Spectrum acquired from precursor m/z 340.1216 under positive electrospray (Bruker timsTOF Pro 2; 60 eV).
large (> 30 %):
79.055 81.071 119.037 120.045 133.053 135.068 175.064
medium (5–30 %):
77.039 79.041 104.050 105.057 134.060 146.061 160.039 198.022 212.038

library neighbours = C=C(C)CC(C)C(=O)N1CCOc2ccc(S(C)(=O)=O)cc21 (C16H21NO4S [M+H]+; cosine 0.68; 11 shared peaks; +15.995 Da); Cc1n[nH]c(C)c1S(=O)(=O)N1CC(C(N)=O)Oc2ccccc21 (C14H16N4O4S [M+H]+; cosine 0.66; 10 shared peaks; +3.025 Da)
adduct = [M+H]+
neutral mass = 339.1140
formula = C16H21NO5S
precursor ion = C16H22NO5S+
diagnostic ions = 77.039 = phenyl
rdbe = 7
smiles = CC1(C)CCC(C(=O)N2CCOc3ccc(S(C)(=O)=O)cc32)O1
